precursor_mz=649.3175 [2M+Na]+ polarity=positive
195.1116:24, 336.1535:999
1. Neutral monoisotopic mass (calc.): 313.1638
2. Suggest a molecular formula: C14H23N3O5
3. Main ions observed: 336.1535 C14H23N3NaO5+
4. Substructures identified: amide; lactam; methoxy; morpholine; pyrrolidine
5. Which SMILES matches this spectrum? C1(=O)COCCN1CC(=O)N1CCCC1(COC)C(=O)NC
6. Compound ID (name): 2-(methoxymethyl)-N-methyl-1-[2-(3-oxomorpholin-4-yl)acetyl]pyrrolidine-2-carboxamide
7. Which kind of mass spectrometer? Bruker timsTOF Pro 2
8. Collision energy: 60 eV
9. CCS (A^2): 243.4
